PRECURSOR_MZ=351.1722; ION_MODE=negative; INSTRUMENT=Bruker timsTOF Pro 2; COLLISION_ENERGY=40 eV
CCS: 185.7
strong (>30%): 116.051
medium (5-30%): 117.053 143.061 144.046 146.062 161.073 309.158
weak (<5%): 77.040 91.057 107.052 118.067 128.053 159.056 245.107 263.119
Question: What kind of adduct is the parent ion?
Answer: [M-H]-
Question: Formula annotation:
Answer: C21H24N2O3
Question: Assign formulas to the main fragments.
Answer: 161.073 C9H9N2O-, 146.062 C9H8NO-, 144.046 C9H6NO-, 143.061 C9H7N2-, 116.051 C8H6N-
Question: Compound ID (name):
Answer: (2S)-1-acetyl-N-{[2-(ethoxymethyl)phenyl]methyl}-2,3-dihydro-1H-indole-2-carboxamide
Question: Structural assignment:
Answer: CCOCc1ccccc1CNC(=O)C1Cc2ccccc2N1C(C)=O
